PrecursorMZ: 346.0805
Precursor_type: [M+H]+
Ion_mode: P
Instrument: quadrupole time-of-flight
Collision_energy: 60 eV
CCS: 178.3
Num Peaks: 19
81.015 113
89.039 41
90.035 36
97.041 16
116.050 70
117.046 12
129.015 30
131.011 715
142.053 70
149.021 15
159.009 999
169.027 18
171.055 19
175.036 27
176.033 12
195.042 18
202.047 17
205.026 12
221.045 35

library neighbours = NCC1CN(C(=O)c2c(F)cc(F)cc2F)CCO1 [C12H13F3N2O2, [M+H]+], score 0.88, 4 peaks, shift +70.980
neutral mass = 345.0725
formula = C17H10F3N3O2
groups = amide; benzene ring; aryl fluoride
smiles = O=C(Nc1cccc(Oc2cccnn2)c1)c1cc(F)c(F)c(F)c1
